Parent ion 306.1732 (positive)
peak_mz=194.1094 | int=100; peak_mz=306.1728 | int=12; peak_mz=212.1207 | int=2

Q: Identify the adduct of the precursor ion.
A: [M+H]+
Q: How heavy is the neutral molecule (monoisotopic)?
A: 305.1652
Q: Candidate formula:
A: C15H20FN5O
Q: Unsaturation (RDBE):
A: 8
Q: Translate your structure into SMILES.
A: CN(Cc1ccon1)CC1CC(F)CN1Cc1cncnc1
Q: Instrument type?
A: Bruker timsTOF Pro 2
Q: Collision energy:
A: 20 eV
Q: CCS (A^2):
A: 163.0
